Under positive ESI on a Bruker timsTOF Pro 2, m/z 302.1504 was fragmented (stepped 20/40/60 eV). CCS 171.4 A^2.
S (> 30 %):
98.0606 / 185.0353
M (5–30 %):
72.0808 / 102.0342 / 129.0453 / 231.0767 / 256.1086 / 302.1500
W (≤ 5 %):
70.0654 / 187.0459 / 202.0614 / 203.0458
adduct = [M+H]+
formula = C16H19N3O3
groups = ester, urea, benzene ring, indole, pyrrolidine
smiles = C(=O)(OCC)c1[nH]c2ccccc2c1NC(=O)N1CCCC1
